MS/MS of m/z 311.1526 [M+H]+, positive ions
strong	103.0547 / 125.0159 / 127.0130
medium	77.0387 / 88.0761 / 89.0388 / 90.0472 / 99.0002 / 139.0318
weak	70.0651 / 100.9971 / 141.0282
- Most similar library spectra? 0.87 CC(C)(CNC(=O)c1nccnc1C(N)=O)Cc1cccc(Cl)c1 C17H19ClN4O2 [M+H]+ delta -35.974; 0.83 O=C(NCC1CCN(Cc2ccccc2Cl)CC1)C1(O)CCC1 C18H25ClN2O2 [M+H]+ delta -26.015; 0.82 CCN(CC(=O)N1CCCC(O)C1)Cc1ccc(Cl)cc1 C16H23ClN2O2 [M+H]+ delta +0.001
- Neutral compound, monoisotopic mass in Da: 310.1448
- Formula: C16H23ClN2O2
- Assign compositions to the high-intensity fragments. 125.0159 C7H6Cl+; 89.0388 C7H5+; 77.0387 C6H5+
- Which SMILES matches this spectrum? CC(C)(CNC(=O)N1CC(CO)C1)Cc1cccc(Cl)c1
- Instrument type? Bruker timsTOF Pro 2
- Energy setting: 60 eV
- CCS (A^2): 168.7
